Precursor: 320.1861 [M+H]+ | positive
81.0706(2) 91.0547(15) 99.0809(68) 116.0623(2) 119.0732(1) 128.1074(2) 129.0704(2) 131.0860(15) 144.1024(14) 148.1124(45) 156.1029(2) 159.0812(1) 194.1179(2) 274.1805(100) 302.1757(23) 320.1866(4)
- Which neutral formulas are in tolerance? C18H25NO4 (+1.5 ppm), C12H26N5O3P (+4.7 ppm), C16H22FN5O (-6.3 ppm); 21 CHNOPSFCl formulas within 10 ppm
- Molecular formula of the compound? C18H25NO4
- Propose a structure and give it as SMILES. C1(C)CC(C)C(C(=O)NCC(CC)(C(=O)O)c2ccccc2)O1
- What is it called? 2-{[(3,5-dimethyloxolan-2-yl)formamido]methyl}-2-phenylbutanoic acid
- MS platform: Bruker timsTOF Pro 2
- CE: 20/40/60 eV combined
- CCS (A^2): 257.1
